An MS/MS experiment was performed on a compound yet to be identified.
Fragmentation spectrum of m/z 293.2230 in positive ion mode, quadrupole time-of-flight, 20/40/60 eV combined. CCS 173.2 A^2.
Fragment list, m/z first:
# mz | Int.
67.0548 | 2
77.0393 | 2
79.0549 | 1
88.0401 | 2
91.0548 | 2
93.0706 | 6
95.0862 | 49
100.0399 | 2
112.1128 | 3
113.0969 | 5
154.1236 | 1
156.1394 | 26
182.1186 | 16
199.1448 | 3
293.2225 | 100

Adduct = [M+H]+
Formula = C17H28N2O2
Smiles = O=C(NC(C1CC1)C1CC1)N1CCOC2(CCCCC2)C1
